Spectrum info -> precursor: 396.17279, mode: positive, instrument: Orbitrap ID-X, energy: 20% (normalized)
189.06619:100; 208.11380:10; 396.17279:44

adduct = [M+H]+
candidate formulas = C20H27FNO4P (-1.7 ppm), C22H22FN3O3 (+2.5 ppm), C16H24F3N3O5 (-3.3 ppm); 50 CHNOPSFCl formulas within 5 ppm
formula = C22H22FN3O3
class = Carbonyl compounds
smiles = O=C(c1ccc(F)cc1)C1CCN(CCn2c(=O)[nH]c3ccccc3c2=O)CC1
name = Ketanserin
